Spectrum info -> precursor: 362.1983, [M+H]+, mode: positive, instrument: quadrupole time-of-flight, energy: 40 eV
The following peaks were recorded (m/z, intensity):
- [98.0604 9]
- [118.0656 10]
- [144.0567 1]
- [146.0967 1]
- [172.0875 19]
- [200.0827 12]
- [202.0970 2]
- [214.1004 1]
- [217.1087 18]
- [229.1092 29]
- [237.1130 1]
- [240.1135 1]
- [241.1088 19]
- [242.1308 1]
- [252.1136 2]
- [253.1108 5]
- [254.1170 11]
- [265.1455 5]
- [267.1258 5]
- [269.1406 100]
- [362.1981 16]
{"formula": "C21H23N5O", "smiles": "CCc1cc(=O)[nH]c(-c2ccc(N3CCC(Nc4ccccc4)C3)nc2)n1", "name": "6-ethyl-2-{6-[3-(phenylamino)pyrrolidin-1-yl]pyridin-3-yl}-3,4-dihydropyrimidin-4-one"}
